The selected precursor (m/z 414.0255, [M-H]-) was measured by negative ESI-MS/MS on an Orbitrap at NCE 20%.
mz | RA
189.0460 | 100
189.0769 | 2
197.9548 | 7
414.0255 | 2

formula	C19H15BrFN3O2
smiles	O=C(NCCn1nc(-c2ccc(F)cc2)ccc1=O)c1cccc(Br)c1
